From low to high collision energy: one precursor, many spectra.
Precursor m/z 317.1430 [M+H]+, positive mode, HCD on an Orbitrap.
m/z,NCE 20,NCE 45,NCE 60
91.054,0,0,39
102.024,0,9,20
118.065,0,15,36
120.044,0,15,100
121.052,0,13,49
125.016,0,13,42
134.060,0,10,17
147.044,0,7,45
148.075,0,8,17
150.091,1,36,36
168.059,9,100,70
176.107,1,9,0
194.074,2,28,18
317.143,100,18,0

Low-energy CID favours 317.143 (C16H21N4OS+), whereas high-energy CID favours 120.044 (C7H6NO+).
Major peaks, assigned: 194.074 C9H12N3S+, 168.059 C7H10N3S+, 150.091 C9H12NO+, 148.075 C9H10NO+, 134.060 C8H8NO+, 125.016 C5H5N2S+, 120.044 C7H6NO+, 118.065 C8H8N+. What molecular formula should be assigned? C16H20N4OS. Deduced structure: n1nc(C2CC2)sc1N1CCN(c2ccccc2OC)CC1.
